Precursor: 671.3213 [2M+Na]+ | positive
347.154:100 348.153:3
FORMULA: C17H22F2N2O2
INSTRUMENT: Bruker timsTOF Pro 2
COLLISION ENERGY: 20 eV
CCS: 244.7
